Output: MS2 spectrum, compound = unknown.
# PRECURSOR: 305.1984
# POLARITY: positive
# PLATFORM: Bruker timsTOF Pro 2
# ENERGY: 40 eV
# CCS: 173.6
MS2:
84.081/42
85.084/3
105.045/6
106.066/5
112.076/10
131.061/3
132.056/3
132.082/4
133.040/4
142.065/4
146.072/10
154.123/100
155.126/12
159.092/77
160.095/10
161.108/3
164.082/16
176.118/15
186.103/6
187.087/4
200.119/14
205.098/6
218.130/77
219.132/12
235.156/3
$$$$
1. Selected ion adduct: [M+H]+
2. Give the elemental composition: C16H24N4O2
3. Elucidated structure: CCCC(=O)NC1CCCN(c2cccc(C(=O)NC)n2)C1
